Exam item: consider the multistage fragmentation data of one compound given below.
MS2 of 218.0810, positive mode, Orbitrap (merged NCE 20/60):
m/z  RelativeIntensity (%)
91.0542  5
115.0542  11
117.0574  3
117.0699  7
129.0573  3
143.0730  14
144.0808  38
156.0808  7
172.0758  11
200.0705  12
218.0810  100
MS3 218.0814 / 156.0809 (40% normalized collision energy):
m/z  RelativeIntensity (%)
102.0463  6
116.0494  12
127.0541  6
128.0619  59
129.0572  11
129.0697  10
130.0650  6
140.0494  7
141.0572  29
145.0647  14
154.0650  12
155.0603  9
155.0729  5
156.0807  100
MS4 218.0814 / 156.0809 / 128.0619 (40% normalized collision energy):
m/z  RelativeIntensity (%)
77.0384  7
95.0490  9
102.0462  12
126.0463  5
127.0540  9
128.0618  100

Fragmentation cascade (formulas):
C12H12NO3+, minus CH2O3 gives C11H10N+, minus CH2N gives C10H8+
Question: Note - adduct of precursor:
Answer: [M+H]+
Question: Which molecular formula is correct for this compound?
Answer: C12H11NO3
Question: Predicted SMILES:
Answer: Cc1cc(C)c2[nH]cc(C(=O)O)c(=O)c2c1
